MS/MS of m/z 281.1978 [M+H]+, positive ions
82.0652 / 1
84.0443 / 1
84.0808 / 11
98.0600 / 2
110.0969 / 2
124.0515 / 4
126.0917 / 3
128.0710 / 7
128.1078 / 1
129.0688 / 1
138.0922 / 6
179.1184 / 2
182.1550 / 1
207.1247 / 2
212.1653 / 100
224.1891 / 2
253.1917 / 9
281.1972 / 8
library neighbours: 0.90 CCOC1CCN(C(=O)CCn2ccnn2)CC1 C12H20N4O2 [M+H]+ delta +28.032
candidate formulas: C14H24N4O2 (+2.1 ppm), C12H29N2O3P (-3.8 ppm), C11H28N4O2S (-9.9 ppm); 7 CHNOPSFCl formulas within 10 ppm
formula: C14H24N4O2
diagnostic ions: 84.0808 = tetrahydropyridinium (piperidine type)
smiles: CC(C)COC1CCN(C(=O)CCn2ccnn2)CC1
instrument: Bruker timsTOF Pro 2
collision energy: stepped 20/40/60 eV
ccs: 175.2
